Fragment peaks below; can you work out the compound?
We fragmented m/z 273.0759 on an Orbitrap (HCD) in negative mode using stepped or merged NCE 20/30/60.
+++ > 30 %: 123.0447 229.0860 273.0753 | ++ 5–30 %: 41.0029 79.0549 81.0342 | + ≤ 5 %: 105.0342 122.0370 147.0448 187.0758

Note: [M-H]- assumed; M = 273.0759 + 1.0073 = 274.0832 Da.
15 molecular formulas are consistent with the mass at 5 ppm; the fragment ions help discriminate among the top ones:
C9H15N4O4P +0.3 ppm, 100%
C10H15ClN4O3 -0.3 ppm, 100%
C13H16F2O2S -2.7 ppm, 100%
C15H14O5 -3.5 ppm, 100%
Equal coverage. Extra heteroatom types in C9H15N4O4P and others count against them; C15H14O5 stands (-3.5 ppm, RDBE 9).
Assign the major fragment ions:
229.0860 C14H13O3-, loss of carbon dioxide (CO2)
187.0758 C12H11O2-, loss of C3H2O3
123.0447 C7H7O2-, loss of C8H6O3
105.0342 C7H5O-, loss of C8H8O4
81.0342 C5H5O-, loss of C10H8O4
79.0549 C6H7-, loss of C9H6O5
Identification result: 10-deoxygerfelin (C15H14O5) with SMILES Cc1cc(O)cc(Oc2cc(C)c(C(=O)O)c(O)c2)c1.
NP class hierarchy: Shikimates and Phenylpropanoids > Phenolic acids (C6-C1)
